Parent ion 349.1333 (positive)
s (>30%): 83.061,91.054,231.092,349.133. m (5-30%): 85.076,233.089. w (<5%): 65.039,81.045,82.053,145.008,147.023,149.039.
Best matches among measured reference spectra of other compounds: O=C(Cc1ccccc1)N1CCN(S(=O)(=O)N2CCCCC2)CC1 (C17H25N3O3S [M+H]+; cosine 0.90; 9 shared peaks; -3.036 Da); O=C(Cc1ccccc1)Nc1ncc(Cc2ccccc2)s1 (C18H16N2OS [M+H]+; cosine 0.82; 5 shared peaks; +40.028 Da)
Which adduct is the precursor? [M+H]+
Possible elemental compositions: C12H23ClF2N2O5 (-1.0 ppm), C16H20N4O3S (+1.2 ppm), C9H23ClFN6O3P (+5.3 ppm); 86 CHNOPSFCl formulas within 10 ppm
What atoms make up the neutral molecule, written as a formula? C16H20N4O3S
Sum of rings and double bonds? 9
Name: 1-{4-[(1-methyl-1H-imidazol-4-yl)sulfonyl]piperazin-1-yl}-2-phenylethan-1-one
Best-matching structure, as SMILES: Cn1cnc(S(=O)(=O)N2CCN(C(=O)Cc3ccccc3)CC2)c1
MS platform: Bruker timsTOF Pro 2
Which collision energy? 20/40/60 eV combined
CCS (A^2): 167.9
